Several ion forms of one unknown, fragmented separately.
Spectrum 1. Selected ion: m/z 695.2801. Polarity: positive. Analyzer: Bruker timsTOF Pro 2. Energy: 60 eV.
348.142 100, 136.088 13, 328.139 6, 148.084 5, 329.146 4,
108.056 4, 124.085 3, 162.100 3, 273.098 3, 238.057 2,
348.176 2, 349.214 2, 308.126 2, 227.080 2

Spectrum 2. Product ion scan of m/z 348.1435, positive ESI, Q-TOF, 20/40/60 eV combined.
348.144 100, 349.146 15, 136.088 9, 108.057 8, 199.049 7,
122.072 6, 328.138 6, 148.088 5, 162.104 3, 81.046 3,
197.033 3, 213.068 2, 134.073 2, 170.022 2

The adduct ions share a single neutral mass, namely 347.1364 from 695.2801 as [2M+H]+, 347.1362 from 348.1435 as [M+H]+.
Write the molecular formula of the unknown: C17H16F3N5. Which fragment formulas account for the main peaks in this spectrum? from the [M+H]+ precursor, 328.138 C17H16F2N5+; 199.049 C9H6F3N2+; 136.088 C7H10N3+; 122.072 C6H8N3+; 108.057 C5H6N3+. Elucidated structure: N#Cc1ccc(N2CCCN(c3cccnn3)CC2)cc1C(F)(F)F.
